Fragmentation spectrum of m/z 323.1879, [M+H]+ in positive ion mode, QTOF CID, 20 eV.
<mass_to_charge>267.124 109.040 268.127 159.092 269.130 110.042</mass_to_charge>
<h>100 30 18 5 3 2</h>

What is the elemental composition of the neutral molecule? C19H22N4O
Annotate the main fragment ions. 267.124 C15H15N4O+; 159.092 C10H11N2+; 109.040 C5H5N2O+
SMILES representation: Cc1c(C(=O)NC2(c3cccc(C#N)c3)CC2)cnn1C(C)(C)C
